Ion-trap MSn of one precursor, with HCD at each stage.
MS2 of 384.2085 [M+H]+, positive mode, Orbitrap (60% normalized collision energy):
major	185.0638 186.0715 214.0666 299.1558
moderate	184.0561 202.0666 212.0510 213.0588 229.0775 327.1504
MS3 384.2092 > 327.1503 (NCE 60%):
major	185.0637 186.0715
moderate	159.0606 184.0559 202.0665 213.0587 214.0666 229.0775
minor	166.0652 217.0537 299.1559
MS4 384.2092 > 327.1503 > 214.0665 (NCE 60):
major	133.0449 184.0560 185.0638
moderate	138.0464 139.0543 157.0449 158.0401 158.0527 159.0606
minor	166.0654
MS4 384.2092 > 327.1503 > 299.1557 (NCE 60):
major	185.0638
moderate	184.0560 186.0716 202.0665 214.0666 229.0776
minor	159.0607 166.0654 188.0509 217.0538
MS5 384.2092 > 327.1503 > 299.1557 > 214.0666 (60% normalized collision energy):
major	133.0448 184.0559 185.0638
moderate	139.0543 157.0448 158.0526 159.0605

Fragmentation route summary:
C22H27FN3O2+ -(C3H7N)-> C19H20FN2O2+ -(C6H11NO)-> C13H9FNO+
C22H27FN3O2+ -(C3H7N)-> C19H20FN2O2+ -(CO)-> C18H20FN2O+ -(C5H11N)-> C13H9FNO+
FORMULA: C22H26FN3O2
CLASS: Organoheterocyclic compounds > Pyridines and derivatives > Phenylpyridines
NAME: Losmapimod
SMILES: Cc1c(F)cc(C(=O)NC2CC2)cc1-c1ccc(C(=O)NCC(C)(C)C)cn1
